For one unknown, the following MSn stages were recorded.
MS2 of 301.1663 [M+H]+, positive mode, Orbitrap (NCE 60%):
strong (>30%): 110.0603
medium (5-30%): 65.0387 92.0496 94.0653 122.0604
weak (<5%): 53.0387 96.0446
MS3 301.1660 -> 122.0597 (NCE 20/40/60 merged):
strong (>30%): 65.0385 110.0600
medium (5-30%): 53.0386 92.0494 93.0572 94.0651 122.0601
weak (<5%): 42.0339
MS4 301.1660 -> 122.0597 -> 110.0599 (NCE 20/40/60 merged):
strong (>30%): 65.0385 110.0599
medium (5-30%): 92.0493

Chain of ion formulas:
C16H21N4O2+ -(C9H13N3O)-> C7H8NO+ -(C)-> C6H8NO+
Formula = C16H20N4O2
Smiles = COc1ncccc1CN(C)C(=O)c1n[nH]c2c1CCCC2
Name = N-[(2-METHOXYPYRIDIN-3-YL)METHYL]-N-METHYL-4,5,6,7-TETRAHYDRO-1H-INDAZOLE-3-CARBOXAMIDE
